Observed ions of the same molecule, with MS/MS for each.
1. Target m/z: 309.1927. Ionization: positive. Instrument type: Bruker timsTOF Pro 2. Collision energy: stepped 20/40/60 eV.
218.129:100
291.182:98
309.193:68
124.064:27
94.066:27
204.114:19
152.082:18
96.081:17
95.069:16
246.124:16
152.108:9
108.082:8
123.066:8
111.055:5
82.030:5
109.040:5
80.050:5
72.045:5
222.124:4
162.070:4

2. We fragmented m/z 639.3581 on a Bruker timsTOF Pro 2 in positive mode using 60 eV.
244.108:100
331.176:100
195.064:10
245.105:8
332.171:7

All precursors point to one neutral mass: 308.1854 from 309.1927 as [M+H]+; 308.1844 from 639.3581 as [2M+Na]+.
Determine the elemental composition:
C15H24N4O3
Annotate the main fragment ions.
from the [2M+Na]+ precursor, 244.108 C13H14N3O2+
Structural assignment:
COc1nccc(CN2CCCC(O)(CC(=O)N(C)C)C2)n1
Proper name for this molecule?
2-{3-hydroxy-1-[(2-methoxypyrimidin-4-yl)methyl]piperidin-3-yl}-N,N-dimethylacetamide
